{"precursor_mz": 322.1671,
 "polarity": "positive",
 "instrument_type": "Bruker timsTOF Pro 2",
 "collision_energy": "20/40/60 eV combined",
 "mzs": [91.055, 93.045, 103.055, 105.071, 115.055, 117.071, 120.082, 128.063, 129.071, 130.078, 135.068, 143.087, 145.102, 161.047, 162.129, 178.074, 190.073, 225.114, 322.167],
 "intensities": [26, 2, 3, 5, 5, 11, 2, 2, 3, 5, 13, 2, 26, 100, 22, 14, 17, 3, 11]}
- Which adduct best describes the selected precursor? [M+H]+
- Formula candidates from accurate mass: C15H28FNOS2 (+0.6 ppm), C10H21ClFN9 (+1.8 ppm), C18H19N5O (+2.7 ppm), C14H25ClFN3O2 (-6.6 ppm); 25 CHNOPSFCl formulas within 10 ppm
- Write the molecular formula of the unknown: C18H19N5O
- Assign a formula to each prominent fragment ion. 190.073 C8H8N5O+; 178.074 C7H8N5O+; 162.129 C11H16N+; 161.047 C7H5N4O+; 145.102 C11H13+; 135.068 C6H7N4+; 117.071 C9H9+; 91.055 C7H7+
- What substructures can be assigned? urea; benzene ring; pyridine
- Canonical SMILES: CC1(C)C(NC(=O)Nc2nc3ccccn3n2)C1c1ccccc1
- Structure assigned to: rac-3-[(1R,3S)-2,2-dimethyl-3-phenylcyclopropyl]-1-{[1,2,4]triazolo[1,5-a]pyridin-2-yl}urea
